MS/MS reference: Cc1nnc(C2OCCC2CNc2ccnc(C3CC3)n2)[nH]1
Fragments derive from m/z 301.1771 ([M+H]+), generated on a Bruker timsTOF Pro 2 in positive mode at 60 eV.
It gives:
# peak_mz,Abund
136.087,100
119.061,63
112.051,43
148.087,40
84.056,32
83.050,28
110.035,24
96.056,22
CCS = 174.8
